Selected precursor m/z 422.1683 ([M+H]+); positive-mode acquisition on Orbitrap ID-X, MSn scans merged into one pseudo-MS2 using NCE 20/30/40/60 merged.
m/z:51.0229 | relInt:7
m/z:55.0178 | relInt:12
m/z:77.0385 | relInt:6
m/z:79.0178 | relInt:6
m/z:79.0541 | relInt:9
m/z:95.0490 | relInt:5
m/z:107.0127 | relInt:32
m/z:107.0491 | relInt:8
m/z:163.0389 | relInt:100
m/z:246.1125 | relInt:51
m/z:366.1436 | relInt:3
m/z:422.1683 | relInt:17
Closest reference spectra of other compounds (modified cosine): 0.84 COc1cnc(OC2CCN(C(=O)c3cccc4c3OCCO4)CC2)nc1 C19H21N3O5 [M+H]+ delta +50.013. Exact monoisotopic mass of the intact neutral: 421.1613. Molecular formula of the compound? C21H22F3N3O3. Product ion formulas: 246.1125 C14H16NO3+; 163.0389 C9H7O3+; 107.0127 C6H3O2+. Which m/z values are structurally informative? 77.0385 = phenyl. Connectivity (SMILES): n1cccc(C(F)(F)F)c1N(C)C1CCCN(C(=O)c2cccc3c2OCCO3)C1.
